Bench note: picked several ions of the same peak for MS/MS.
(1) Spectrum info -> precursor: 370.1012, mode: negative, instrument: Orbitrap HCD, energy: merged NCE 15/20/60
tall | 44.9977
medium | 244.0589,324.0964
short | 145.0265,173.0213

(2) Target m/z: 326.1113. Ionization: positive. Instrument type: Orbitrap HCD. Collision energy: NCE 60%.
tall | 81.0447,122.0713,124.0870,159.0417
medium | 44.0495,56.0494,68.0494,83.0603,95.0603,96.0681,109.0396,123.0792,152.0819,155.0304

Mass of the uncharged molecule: 325.1030 from 370.1012 as [M+HCOO]-, 325.1040 from 326.1113 as [M+H]+.
Formula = C15H14F3N3O2
Fragments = from the [M+HCOO]- precursor, 324.0964 C15H13F3N3O2-; 244.0589 C11H9F3NO2-; 145.0265 C7H4F3-
Smiles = O=C(C(O)c1cccc(C(F)(F)F)c1)N1CCn2ccnc2C1
